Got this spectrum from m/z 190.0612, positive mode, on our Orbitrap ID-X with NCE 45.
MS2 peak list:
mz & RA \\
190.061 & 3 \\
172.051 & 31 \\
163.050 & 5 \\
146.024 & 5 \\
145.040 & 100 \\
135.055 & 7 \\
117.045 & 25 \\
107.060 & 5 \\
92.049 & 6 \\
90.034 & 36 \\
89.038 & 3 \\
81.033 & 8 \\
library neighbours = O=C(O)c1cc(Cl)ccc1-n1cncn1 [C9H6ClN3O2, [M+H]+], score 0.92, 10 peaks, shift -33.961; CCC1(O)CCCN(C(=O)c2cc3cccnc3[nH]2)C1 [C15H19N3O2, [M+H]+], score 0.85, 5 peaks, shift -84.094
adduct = [M+H]+
neutral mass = 189.0538
formula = C9H7N3O2
fragments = 172.051 C9H6N3O+, 89.038 C7H5+
neutral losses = H2O (water) to 172.051
smiles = O=C(O)c1ccccc1-n1cncn1
